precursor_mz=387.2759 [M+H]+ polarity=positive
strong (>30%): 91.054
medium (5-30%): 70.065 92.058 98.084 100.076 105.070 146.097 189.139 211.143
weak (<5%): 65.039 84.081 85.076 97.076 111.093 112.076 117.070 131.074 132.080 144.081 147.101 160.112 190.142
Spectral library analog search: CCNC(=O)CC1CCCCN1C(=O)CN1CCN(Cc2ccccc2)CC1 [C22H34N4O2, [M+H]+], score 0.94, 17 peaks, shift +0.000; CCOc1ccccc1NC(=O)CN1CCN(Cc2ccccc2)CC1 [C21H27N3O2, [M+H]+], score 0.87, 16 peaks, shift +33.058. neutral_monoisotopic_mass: 386.2682. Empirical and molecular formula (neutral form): C22H34N4O2. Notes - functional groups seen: amide; tertiary amine; benzene ring; piperazine; morpholine; pyrrolidine. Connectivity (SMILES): O=C(CN1CCN(Cc2ccccc2)CC1)N1CCCC1CN1CCOCC1. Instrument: Bruker timsTOF Pro 2. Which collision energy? 60 eV. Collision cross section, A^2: 203.2.
